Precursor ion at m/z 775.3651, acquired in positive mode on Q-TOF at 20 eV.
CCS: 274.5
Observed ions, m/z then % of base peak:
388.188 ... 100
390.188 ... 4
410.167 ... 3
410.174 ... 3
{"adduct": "[2M+H]+", "formula": "C20H25N3O5"}
